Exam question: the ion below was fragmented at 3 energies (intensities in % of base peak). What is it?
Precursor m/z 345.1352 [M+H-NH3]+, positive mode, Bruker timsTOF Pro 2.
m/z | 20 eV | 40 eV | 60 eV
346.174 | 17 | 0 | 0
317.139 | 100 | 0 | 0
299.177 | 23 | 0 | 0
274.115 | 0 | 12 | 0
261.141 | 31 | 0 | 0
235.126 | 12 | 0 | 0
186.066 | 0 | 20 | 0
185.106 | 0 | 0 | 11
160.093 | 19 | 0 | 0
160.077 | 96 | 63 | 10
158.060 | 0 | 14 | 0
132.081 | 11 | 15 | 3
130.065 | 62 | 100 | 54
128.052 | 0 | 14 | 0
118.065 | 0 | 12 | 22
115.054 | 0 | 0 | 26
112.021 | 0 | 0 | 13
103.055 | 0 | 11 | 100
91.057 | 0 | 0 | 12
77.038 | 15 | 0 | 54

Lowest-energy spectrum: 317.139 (C19H17N4O+) on top. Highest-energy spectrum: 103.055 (C8H7+) on top.
Q: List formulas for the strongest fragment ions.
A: 317.139 C19H17N4O+; 186.066 C10H8N3O+; 160.077 C10H10NO+; 158.060 C10H8NO+; 132.081 C9H10N+; 130.065 C9H8N+; 118.065 C8H8N+; 115.054 C9H7+
Q: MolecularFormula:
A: C20H19N5O2
Q: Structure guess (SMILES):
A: Cc1cccc(-n2cc(C(=O)N3Cc4ccccc4CC3C(N)=O)nn2)c1
